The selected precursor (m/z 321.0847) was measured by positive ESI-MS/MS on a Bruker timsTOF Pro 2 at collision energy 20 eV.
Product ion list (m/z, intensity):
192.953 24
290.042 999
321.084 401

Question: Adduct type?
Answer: [M+H]+
Question: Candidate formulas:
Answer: C12H23Cl2FO2S (-1.8 ppm), C13H18ClFN2O2S (+4.0 ppm), C10H14ClFN6O3 (-8.0 ppm), C14H13FN4O2S (+9.7 ppm); 81 CHNOPSFCl formulas within 10 ppm
Question: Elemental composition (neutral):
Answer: C13H18ClFN2O2S
Question: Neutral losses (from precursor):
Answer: CH5N (methylamine) to 290.042
Question: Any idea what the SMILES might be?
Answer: CNCC1CCN(S(=O)(=O)c2ccc(F)cc2Cl)CC1
